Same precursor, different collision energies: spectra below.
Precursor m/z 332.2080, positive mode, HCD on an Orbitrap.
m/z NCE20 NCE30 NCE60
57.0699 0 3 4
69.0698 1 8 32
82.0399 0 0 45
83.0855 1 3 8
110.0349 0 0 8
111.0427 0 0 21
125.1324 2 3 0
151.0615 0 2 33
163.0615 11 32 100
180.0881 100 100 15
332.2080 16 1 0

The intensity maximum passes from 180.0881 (C7H10N5O+) at low energy to 163.0615 (C7H7N4O+) at high energy.
- Adduct: [M+H]+
- Key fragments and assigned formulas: 180.0881 C7H10N5O+; 163.0615 C7H7N4O+; 151.0615 C6H7N4O+; 69.0698 C5H9+
- Best-fit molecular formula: C17H25N5O2
- Structure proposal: CC(C)C1CCC(C(=O)NCCc2nnc3c(=O)[nH]ccn23)CC1
